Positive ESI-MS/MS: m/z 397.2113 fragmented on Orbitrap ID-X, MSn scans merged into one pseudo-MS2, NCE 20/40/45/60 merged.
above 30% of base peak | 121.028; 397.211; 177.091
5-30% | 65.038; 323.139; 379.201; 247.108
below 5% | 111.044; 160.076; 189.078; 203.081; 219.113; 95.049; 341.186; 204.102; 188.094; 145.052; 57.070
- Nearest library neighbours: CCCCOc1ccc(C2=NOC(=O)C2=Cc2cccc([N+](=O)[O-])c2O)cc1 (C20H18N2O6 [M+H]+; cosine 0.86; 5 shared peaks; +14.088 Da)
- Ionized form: [M+H]+
- Mass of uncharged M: 396.2049
- Formulas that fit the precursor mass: C17H29N6O3P (+0.4 ppm), C23H28N2O4 (-2.2 ppm), C18H31F3N2O2S (-4.6 ppm); 36 CHNOPSFCl formulas within 5 ppm
- Molecular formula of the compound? C23H28N2O4
- Which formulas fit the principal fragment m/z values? 379.201 C23H27N2O3+; 323.139 C19H19N2O3+; 177.091 C11H13O2+; 121.028 C7H5O2+; 65.038 C5H5+
- Assigned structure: CCCCOc1ccc(C(=O)Nc2ccc(OC)c(N3CCCCC3=O)c2)cc1
